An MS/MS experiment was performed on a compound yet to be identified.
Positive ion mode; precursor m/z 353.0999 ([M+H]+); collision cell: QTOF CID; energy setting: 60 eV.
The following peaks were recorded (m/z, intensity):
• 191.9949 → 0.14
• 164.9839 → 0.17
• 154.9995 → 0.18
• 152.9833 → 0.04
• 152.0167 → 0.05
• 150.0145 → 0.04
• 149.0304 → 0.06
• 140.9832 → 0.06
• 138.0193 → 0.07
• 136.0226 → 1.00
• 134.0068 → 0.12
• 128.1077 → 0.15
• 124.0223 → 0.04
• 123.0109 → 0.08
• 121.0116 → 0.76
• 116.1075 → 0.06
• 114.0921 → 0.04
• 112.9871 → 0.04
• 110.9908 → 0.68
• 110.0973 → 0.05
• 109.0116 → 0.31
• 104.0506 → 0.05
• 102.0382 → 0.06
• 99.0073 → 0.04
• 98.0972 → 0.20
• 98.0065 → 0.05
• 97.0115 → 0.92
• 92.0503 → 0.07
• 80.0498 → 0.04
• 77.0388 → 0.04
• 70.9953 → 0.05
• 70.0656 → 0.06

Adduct [M+H]+ -> M = 353.0999 - 1.0073 = 352.0926 Da
Within 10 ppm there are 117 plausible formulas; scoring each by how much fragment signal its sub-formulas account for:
C11H15F3N6O2S -0.9 ppm, 97%
C13H19ClF2N4OS -2.8 ppm, 95%
C16H20N2O3S2 +3.1 ppm, 99%
Fragment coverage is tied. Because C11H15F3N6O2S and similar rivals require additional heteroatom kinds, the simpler C16H20N2O3S2 is chosen (+3.1 ppm; RDBE 8).
Going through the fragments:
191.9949 C9H6NS2+, loss of C7H15NO3
136.0226 C7H6NS+, loss of C9H15NO3S
128.1077 C7H14NO+, loss of C9H7NO2S2
110.9908 C5H3OS+, loss of C11H18N2O2S
98.0972 C6H12N+, loss of C10H9NO3S2
Correct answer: CC1CN(C(=O)CSCc2cc(-c3cccs3)on2)CC(C)O1 with formula C16H20N2O3S2
